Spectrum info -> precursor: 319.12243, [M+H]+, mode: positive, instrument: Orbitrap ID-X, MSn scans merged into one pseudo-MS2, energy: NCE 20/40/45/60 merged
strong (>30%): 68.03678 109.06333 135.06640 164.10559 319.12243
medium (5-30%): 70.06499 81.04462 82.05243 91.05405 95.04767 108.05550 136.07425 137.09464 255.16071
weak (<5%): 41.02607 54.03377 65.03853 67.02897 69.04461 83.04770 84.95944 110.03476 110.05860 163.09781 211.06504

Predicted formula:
C15H18N4O2S
Functional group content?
sulfonamide; benzene ring; pyrrolidine; pyrimidine
Structure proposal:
O=S(=O)(Cc1ccccc1)Nc1cnc(N2CCCC2)nc1
